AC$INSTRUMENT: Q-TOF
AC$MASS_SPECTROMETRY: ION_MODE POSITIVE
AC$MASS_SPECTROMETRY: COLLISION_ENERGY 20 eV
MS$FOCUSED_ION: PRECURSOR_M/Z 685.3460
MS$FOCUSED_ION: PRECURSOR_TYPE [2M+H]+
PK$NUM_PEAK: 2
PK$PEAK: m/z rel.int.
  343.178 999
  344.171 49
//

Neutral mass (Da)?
342.1692
Best-fit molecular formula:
C18H22N4O3
Which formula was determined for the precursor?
C36H45N8O6+
Product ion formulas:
343.178 C18H23N4O3+
